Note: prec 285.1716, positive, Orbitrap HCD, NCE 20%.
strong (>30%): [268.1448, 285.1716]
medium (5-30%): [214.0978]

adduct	[M+H]+
candidate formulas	C8H22ClFN8 (+1.1 ppm), C16H20N4O (+2.2 ppm), C14H25N2O2P (-3.7 ppm), C16H28S2 (+3.8 ppm), C8H24N6O3S (+4.4 ppm); 8 CHNOPSFCl formulas within 5 ppm
formula	C16H20N4O
precursor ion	C16H21N4O+
fragments	268.1448 C16H18N3O+; 214.0978 C12H12N3O+
neutral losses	H3N (ammonia) to 268.1448
rdbe	9
name	1-[4-(4-methoxyphenyl)pyrimidin-2-yl]piperidin-4-amine
smiles	n1c(-c2ccc(OC)cc2)ccnc1N1CCC(N)CC1
